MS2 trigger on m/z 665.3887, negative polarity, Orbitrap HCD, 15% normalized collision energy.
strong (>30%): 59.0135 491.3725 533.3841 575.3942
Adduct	[M+HCOO]-
Formula	C35H56O9
Class	Triterpenoids
Smiles	C=C(C)C(O)CCC(C)(O)C1(O)CCC2(C)C1C(OC(C)=O)CC1C3(C)CCC(OC(=O)CC(=O)O)C(C)(C)C3CCC12C
